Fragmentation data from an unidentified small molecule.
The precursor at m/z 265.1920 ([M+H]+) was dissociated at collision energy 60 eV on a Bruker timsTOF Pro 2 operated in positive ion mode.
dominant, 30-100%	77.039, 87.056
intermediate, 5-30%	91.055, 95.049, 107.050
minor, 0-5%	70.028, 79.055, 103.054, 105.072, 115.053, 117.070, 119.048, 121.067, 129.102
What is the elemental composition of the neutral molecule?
C15H24N2O2
Structure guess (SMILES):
CC(C)NC(=O)NCCOc1ccccc1C(C)C
Molecule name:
3-(propan-2-yl)-1-{2-[2-(propan-2-yl)phenoxy]ethyl}urea
